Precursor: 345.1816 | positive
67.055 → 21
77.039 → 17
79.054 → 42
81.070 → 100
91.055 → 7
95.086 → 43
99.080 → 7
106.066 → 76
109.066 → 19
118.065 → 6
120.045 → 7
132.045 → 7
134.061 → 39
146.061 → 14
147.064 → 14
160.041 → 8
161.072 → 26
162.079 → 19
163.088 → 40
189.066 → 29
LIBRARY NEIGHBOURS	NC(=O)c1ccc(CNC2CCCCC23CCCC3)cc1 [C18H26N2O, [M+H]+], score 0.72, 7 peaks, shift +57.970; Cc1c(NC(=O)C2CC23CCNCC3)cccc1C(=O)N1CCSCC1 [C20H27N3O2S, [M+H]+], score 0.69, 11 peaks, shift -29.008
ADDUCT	[M+H]+
CANDIDATE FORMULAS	C20H20N6 (-1.8 ppm), C19H24N2O4 (+2.1 ppm), C16H28ClF3O2 (+3.9 ppm), C12H29FN4O2S2 (+7.9 ppm), C15H20N8O2 (+9.9 ppm); 53 CHNOPSFCl formulas within 10 ppm
FORMULA	C19H24N2O4
DIAGNOSTIC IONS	77.039 = phenyl
SMILES	COC(=O)CC1(CC(=O)Nc2cccc3c2CN(C)C3=O)CCCC1
NAME	methyl 2-(1-{[(2-methyl-1-oxo-2,3-dihydro-1H-isoindol-4-yl)carbamoyl]methyl}cyclopentyl)acetate
INSTRUMENT	Bruker timsTOF Pro 2
COLLISION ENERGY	60 eV
CCS	185.7
